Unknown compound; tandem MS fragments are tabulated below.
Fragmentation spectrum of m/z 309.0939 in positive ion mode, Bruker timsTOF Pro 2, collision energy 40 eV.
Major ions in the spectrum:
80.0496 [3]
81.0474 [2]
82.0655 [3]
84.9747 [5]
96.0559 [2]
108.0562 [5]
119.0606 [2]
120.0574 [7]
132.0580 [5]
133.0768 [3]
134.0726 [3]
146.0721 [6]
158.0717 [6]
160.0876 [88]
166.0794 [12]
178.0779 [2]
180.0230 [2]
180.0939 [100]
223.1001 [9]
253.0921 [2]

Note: [M+H]+ assumed; M = 309.0939 - 1.0073 = 308.0866 Da.
Mass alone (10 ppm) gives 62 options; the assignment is C12H13FN6OS, error +3.5 ppm, RDBE 9.
Here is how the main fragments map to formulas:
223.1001 C10H12FN4O+, loss of C2H2N2S
180.0939 C9H11FN3+, loss of C3H3N3OS
158.0717 C9H8N3+, loss of C3H6FN3OS
108.0562 C5H6N3+, loss of C7H8FN3OS
80.0496 C5H6N+, loss of C7H8FN5OS
Interpreted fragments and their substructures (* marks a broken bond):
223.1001 *C(=O)NCC1CC(F)CN1c1cccnn1
180.0939 *CC1CC(F)CN1c1cccnn1
158.0717 *CC1CC(*)CN1c1cccnn1
108.0562 *CN(*)c1cccnn1
Conclusion: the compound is O=C(NCC1CC(F)CN1c1cccnn1)c1cnns1, formula C12H13FN6OS.
